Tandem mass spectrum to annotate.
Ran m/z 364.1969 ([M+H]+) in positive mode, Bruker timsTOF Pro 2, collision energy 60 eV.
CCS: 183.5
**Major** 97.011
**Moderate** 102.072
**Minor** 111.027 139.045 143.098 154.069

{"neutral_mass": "363.1893", "precursor_ion": "C18H27FN5S+", "formula": "C18H26FN5S", "groups": "tertiary amine, pyrrolidine, thiophene", "smiles": "Cc1nnc(CN(C)CC2CC(F)CN2Cc2cccs2)n1C1CC1"}
